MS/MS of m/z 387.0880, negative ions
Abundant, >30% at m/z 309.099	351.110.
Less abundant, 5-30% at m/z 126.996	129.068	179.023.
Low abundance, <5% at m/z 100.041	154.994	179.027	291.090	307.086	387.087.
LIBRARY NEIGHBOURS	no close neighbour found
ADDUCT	[M+Cl]-
FORMULA	C17H21ClN2O4
PRECURSOR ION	C17H21Cl2N2O4-
FRAGMENTS	351.110 C17H20ClN2O4-; 309.099 C15H18ClN2O3-; 179.027 C10H8ClO-; 129.068 C5H9N2O2-; 126.996 C6H4ClO-
NEUTRAL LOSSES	ClH (hydrogen chloride) to 351.110
GROUPS	amide, alcohol, benzene ring, pyrrolidine, aryl chloride
SMILES	CC(=O)N1CC(O)CC1C(=O)NC1CCCOc2c(Cl)cccc21
INSTRUMENT	Bruker timsTOF Pro 2
COLLISION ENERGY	20/40/60 eV combined
CCS	189.0
